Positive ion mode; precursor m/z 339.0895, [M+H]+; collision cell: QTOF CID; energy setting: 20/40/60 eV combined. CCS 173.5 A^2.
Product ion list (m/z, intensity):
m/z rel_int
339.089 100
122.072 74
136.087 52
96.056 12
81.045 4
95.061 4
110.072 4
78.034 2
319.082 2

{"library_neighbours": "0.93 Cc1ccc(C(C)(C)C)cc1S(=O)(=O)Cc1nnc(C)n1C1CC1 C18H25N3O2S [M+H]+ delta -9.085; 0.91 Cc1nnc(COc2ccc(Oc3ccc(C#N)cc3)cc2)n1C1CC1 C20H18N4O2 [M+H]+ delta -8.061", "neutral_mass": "338.0813", "formula": "C15H13F3N4S", "smiles": "Cc1nnc(CSc2ccc(C#N)c(C(F)(F)F)c2)n1C1CC1"}
